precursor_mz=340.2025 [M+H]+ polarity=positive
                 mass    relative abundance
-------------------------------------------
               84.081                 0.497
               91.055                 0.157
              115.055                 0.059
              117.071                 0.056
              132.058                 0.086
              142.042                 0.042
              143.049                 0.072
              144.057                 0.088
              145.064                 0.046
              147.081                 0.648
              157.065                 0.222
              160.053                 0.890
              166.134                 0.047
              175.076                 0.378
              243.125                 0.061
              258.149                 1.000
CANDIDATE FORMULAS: C20H25N3O2 (+1.6 ppm), C18H30NO3P (-3.3 ppm), C17H29ClF3N (+3.4 ppm), C15H26ClN7 (+4.1 ppm), C16H31ClFNO3 (-7.2 ppm); 29 CHNOPSFCl formulas within 10 ppm
FORMULA: C20H25N3O2
DIAGNOSTIC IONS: 91.055 = benzyl/tropylium
SMILES: COc1ccc(C2CC2C(=O)N2CCCC2Cn2cc(C)cn2)cc1
NAME: 1-({1-[2-(4-methoxyphenyl)cyclopropanecarbonyl]pyrrolidin-2-yl}methyl)-4-methyl-1H-pyrazole
INSTRUMENT: Bruker timsTOF Pro 2
COLLISION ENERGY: 40 eV
CCS: 191.8
